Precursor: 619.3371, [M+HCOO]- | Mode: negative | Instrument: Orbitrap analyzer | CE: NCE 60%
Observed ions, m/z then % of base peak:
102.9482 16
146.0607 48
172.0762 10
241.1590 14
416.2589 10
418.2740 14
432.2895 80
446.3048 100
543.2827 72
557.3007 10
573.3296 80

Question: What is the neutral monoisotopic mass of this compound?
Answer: 574.3382
Question: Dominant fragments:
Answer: 573.3296 C33H44F3N2O3-, 446.3048 C28H39F3N-, 432.2895 C27H37F3N-, 418.2740 C28H36NO2-, 146.0607 C9H8NO-
Question: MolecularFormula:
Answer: C33H45F3N2O3
Question: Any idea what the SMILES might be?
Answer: CC1(C)CCC2(C(=O)NCC(F)(F)F)CCC3(C)C(C(=O)CC4C5(C)C=C(C#N)C(=O)C(C)(C)C5CCC43C)C2C1
Question: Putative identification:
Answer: CDDO-dhTFEA
